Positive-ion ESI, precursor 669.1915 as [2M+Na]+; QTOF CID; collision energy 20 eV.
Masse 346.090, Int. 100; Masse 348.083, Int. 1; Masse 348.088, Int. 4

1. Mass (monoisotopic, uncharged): 323.1003
2. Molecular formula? C13H19F2NO4S
